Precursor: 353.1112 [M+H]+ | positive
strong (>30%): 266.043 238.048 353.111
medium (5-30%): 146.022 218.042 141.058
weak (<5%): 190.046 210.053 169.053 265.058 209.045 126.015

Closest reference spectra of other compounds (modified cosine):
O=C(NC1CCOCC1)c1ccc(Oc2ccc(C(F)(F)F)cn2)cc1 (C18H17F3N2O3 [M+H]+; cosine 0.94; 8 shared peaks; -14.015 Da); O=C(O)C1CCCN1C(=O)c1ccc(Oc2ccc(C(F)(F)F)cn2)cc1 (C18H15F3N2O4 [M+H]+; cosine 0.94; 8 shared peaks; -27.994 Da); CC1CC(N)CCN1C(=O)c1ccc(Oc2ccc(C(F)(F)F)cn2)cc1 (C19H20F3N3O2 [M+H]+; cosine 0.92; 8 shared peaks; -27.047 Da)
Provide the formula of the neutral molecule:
C17H15F3N2O3
Any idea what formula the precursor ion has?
C17H16F3N2O3+
The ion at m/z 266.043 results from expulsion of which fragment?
C4H9NO
rdbe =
10
Functional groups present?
amide, benzene ring, pyridine, trifluoromethyl
Any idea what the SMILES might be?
O=C(NC1CCOC1)c1ccc(Oc2ccc(C(F)(F)F)cn2)cc1
Which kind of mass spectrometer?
Bruker timsTOF Pro 2
Which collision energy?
20/40/60 eV combined
CCS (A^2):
185.4
